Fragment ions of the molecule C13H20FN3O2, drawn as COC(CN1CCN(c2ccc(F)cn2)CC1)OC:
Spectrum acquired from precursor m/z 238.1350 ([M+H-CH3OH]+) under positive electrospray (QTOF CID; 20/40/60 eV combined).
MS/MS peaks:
Tall (30-100%): 96.025; 137.052; 139.067; 164.064; 165.083; 179.086; 238.136 | Medium (5-30%): 151.066
